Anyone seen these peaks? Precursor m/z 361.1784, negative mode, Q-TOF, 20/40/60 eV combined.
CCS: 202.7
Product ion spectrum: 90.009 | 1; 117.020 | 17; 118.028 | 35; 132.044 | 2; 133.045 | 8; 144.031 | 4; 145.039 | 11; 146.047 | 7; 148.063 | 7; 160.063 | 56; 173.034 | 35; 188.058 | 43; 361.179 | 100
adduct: [M-H]-
formula: C20H22N6O
groups: amide; aniline nitrogen; benzene ring; imidazole; pyrimidine
smiles: Cc1ccccc1C1=CCN(C(=O)CN(C)c2ncnc3nc[nH]c23)CC1
